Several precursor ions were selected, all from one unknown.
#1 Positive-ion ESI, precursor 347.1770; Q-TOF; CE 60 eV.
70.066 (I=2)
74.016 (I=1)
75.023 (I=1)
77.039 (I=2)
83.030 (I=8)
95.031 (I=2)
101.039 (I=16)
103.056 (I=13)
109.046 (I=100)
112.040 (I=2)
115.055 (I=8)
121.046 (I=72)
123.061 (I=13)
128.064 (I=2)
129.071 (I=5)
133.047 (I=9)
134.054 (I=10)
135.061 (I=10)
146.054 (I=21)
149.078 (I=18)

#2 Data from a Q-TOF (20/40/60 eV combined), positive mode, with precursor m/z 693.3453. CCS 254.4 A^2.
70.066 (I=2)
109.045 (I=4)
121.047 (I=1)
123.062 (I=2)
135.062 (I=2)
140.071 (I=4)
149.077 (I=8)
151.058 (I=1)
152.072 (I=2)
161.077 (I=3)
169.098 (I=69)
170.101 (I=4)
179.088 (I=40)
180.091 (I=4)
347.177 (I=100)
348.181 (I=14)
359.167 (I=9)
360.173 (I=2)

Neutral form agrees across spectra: 346.1697 from 347.1770 as [M+H]+; 346.1690 from 693.3453 as [2M+H]+.
{"formula": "C19H23FN2O3", "fragments": "from the [2M+H]+ precursor, 347.177 C19H24FN2O3+; 109.045 C7H6F+", "smiles": "O=C(NC1(c2ccc(F)cc2)CCOCC1)C1CC(=O)N(C2CC2)C1"}
